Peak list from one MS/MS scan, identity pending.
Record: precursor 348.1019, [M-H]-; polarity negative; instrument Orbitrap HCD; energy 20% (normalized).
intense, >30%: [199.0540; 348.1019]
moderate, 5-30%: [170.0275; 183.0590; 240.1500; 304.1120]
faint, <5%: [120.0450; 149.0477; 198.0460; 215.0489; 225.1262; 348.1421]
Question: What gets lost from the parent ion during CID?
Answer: CO2 (carbon dioxide) to 304.1120
Question: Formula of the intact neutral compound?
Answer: C16H19N3O4S
Question: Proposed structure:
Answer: C1CCc2c(nn(C)c2S(=O)(=O)N(C)c2ccc(C(=O)O)cc2)C1
